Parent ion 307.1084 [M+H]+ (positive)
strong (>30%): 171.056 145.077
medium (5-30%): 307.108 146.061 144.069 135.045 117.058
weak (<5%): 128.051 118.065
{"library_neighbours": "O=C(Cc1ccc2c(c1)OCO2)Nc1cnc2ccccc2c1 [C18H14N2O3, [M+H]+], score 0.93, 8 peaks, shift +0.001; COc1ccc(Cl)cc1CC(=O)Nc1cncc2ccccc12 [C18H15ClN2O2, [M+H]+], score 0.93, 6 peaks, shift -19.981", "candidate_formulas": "C15H15FN2O4 (-1.5 ppm), C18H14N2O3 (+2.2 ppm), C17H19ClO3 (-3.8 ppm), C9H20ClFN2O6 (+5.7 ppm), C12H19ClN2O5 (+9.4 ppm); 52 CHNOPSFCl formulas within 10 ppm", "formula": "C18H14N2O3", "smiles": "O=C(Cc1ccc2c(c1)OCO2)Nc1ccc2ncccc2c1", "name": "2-(1,3-dioxaindan-5-yl)-N-(quinolin-6-yl)acetamide", "instrument": "Bruker timsTOF Pro 2", "collision_energy": "40 eV", "ccs": "177.8"}
